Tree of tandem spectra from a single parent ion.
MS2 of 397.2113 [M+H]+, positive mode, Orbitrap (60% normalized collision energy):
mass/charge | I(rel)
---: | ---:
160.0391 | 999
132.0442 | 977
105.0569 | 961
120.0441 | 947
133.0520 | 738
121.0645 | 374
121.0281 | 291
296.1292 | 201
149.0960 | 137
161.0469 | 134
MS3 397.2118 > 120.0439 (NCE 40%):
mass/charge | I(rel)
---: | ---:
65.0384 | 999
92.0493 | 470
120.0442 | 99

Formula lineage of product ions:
C23H29N2O4+ -(C16H23NO3)-> C7H6NO+
formula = C23H28N2O4
smiles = CC(C)c1ccccc1OCC(=O)Nc1ccc(C(=O)NCC2CCCO2)cc1
name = 4-{[(2-isopropylphenoxy)acetyl]amino}-N-(tetrahydro-2-furanylmethyl)benzamide
